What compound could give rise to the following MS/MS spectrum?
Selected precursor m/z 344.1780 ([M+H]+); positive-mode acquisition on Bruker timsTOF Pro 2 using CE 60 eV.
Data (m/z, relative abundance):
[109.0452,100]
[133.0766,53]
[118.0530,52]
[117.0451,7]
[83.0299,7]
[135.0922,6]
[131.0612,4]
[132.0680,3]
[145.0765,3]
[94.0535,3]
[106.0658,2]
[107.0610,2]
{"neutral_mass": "343.1696", "precursor_ion": "C19H23FN3O2+", "fragments": "118.0530 C7H6N2+; 117.0451 C7H5N2+; 109.0452 C7H6F+", "diagnostic_ions": "109.0452 = fluorobenzyl", "formula": "C19H22FN3O2", "rdbe": "10", "groups": "amide; benzene ring; pyrimidine; aryl fluoride", "smiles": "CC(Cc1ccccc1F)C(=O)NC1(c2ncccn2)CCOCC1"}
